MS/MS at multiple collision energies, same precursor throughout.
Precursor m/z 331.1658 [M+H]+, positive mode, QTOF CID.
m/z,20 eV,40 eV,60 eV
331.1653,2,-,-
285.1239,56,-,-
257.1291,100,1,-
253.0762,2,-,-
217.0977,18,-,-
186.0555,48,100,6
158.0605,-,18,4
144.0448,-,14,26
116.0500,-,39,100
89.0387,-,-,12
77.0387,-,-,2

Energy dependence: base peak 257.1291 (C15H17N2O2+) at low CE -> 116.0500 (C8H6N+) at high CE.
{"formula": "C18H22N2O4", "smiles": "C(=O)(c1nc(-c2ccccc2)oc1C)N(C)C(C)(C)C(=O)OCC"}
